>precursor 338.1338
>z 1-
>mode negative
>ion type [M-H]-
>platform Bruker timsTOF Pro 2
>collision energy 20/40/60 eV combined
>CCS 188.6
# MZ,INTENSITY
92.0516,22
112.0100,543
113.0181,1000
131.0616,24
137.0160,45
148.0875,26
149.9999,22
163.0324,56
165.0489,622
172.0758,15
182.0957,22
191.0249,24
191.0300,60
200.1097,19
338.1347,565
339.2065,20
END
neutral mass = 339.1405
precursor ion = C19H20N3OS-
fragments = 191.0300 C9H7N2OS-; 165.0489 C8H9N2S-; 163.0324 C8H7N2S-
formula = C19H21N3OS
rdbe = 11
groups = amide; benzene ring; imidazole; thiazole
smiles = C1(NC(=O)CCc2csc3nc(C)cn23)CC1c1ccccc1C
